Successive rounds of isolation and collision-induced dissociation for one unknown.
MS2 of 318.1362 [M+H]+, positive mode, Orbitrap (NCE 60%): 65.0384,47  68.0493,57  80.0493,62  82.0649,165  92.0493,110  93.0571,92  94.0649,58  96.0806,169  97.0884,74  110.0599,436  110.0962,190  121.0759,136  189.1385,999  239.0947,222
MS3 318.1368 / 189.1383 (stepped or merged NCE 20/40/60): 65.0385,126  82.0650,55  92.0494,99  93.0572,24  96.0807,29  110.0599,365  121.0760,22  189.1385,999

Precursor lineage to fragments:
C17H21ClN3O+, minus C5H4ClNO gives C12H17N2+
Q: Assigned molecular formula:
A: C17H20ClN3O
Q: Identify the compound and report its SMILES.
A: Clc1cnccc1OCC1CCN(Cc2ccccn2)CC1
